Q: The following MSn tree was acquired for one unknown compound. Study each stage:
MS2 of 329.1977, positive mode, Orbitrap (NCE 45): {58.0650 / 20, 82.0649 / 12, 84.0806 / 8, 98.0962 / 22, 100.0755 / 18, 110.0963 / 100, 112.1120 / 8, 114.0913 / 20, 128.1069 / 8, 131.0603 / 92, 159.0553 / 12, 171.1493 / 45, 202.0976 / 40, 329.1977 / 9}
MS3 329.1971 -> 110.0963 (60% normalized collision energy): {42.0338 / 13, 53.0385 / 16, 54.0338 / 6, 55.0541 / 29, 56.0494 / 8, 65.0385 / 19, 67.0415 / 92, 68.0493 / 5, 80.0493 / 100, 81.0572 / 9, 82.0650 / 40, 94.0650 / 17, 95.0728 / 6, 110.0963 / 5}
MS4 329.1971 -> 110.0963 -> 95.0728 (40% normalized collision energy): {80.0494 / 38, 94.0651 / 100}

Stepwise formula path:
C18H25N4O2+ -(C11H13N3O2)-> C7H12N+ -(CH3)-> C6H9N+
{"adduct": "[M+H]+", "formula": "C18H24N4O2", "smiles": "CCN1CCC2OCCN(C(=O)Cc3ccc4cn[nH]c4c3)C2C1"}
